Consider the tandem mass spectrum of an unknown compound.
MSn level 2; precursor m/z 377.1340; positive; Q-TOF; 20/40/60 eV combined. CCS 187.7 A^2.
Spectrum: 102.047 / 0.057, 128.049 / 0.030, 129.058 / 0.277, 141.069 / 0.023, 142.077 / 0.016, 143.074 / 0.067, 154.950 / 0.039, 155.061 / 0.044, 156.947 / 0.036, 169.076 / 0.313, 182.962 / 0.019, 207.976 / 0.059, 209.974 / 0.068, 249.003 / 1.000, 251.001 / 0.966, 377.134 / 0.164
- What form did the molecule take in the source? [M+H]+
- Composition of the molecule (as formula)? C18H25BrN4
- Molecular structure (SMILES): CNCC1CCCN(Cc2cn(-c3ccc(Br)cc3)nc2C)C1
